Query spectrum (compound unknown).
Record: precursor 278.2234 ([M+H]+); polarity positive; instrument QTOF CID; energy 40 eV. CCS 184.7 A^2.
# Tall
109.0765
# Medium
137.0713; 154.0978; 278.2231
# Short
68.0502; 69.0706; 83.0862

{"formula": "C16H27N3O", "groups": "amide; pyrazole", "smiles": "CCCC1CCC(NC(=O)Cc2c(C)n[nH]c2C)CC1"}
